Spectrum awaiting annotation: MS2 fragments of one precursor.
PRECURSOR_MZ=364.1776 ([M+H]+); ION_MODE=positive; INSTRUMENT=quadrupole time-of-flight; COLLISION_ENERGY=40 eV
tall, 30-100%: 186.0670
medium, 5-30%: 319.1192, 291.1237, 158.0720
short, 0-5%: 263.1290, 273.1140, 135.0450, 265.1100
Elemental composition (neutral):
C20H21N5O2
Write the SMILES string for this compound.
C(=O)(Nc1cc(C(=O)NCC)ccc1C)c1ccc(-c2ncn(C)n2)cc1
